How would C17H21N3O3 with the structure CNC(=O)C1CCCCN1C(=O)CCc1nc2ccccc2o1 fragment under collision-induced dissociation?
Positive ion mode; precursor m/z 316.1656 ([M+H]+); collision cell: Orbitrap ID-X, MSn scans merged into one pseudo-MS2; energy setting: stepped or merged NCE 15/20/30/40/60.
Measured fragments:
51.0230 ... 12 C4H3+
63.0230 ... 6 C5H3+
64.0308 ... 5 C5H4+
65.0385 ... 43 C5H5+
77.0385 ... 17 C6H5+
91.0542 ... 6
93.0334 ... 14 C6H5O+
95.0491 ... 16 C6H7O+
104.0494 ... 26 C7H6N+
111.0440 ... 6
117.0572 ... 7 C8H7N+
130.0399 ... 4
132.0443 ... 71 C8H6NO+
146.0600 ... 100 C9H8NO+
174.0550 ... 32 C10H8NO2+
285.1237 ... 4 C16H17N2O3+
